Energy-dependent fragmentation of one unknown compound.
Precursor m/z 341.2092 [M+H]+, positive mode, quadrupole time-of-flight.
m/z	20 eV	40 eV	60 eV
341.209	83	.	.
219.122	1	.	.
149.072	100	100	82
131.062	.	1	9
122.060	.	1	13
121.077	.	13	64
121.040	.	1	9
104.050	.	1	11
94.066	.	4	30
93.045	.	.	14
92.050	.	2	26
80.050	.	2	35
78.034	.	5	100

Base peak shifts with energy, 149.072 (C8H9N2O+) first, then 78.034 (C5H4N+) at the top of the ramp.
fragments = 149.072 C8H9N2O+; 121.077 C7H9N2+; 104.050 C7H6N+; 94.066 C6H8N+; 93.045 C5H5N2+; 92.050 C6H6N+; 80.050 C5H6N+; 78.034 C5H4N+
formula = C18H24N6O
name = N-{1-[2-(dimethylamino)pyridine-3-carbonyl]piperidin-4-yl}-6-methylpyridazin-3-amine
smiles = Cc1ccc(NC2CCN(C(=O)c3cccnc3N(C)C)CC2)nn1
